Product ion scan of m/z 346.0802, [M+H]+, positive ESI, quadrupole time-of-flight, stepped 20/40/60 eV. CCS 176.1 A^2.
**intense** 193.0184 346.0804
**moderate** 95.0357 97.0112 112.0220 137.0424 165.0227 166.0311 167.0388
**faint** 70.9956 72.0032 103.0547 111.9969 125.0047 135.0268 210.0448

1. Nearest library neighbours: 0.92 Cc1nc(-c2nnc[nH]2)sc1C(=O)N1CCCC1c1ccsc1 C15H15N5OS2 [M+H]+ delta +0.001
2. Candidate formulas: C11H16Cl2F3N5 (-1.6 ppm), C15H15N5OS2 (+3.2 ppm), C11H20FNO6S2 (+3.8 ppm), C7H16F4N3O6P (+4.7 ppm), C13H15NO10 (+9.6 ppm); 96 CHNOPSFCl formulas within 10 ppm
3. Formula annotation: C15H15N5OS2
4. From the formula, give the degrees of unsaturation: 11
5. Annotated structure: Cc1nc(-c2nnc[nH]2)sc1C(=O)N1CCCC1c1cccs1
